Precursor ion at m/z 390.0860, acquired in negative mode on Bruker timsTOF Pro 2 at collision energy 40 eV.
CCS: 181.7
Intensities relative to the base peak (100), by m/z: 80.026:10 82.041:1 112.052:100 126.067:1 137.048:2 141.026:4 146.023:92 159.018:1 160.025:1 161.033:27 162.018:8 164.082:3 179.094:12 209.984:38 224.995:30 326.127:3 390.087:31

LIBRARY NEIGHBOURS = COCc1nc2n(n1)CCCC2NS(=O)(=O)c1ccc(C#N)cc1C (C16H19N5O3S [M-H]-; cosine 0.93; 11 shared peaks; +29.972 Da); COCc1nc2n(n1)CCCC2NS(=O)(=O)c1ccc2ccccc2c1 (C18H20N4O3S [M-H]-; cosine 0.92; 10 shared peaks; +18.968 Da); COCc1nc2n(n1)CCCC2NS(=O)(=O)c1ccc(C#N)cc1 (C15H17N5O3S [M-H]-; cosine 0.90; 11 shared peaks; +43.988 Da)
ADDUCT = [M-H]-
NEUTRAL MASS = 391.0926
FORMULA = C14H16F3N5O3S
FRAGMENTS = 224.995 C6H4F3N2O2S-, 209.984 C6H3F3NO2S-, 179.094 C8H11N4O-, 146.023 C6H3F3N-, 112.052 C4H6N3O-, 80.026 C3H2N3-
RDBE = 8
SMILES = COCc1nc2n(n1)CCCC2NS(=O)(=O)c1ccc(C(F)(F)F)nc1
NAME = N-[2-(methoxymethyl)-5H,6H,7H,8H-[1,2,4]triazolo[1,5-a]pyridin-8-yl]-6-(trifluoromethyl)pyridine-3-sulfonamide
